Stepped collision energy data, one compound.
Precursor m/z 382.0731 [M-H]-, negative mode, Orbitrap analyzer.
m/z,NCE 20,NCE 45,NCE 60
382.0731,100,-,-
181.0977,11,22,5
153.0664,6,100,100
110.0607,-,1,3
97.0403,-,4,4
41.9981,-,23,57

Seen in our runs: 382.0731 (C17H18Cl2N3O3-) tops the low-energy scan, 153.0664 (C7H9N2O2-) tops the high-energy scan.
1. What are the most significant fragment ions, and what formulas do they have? 181.0977 C9H13N2O2-, 153.0664 C7H9N2O2-, 41.9981 CNO-
2. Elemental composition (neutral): C17H19Cl2N3O3
3. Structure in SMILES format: CC(C(=O)NCc1ccc(Cl)cc1Cl)N1C(=O)NC2(CCCC2)C1=O
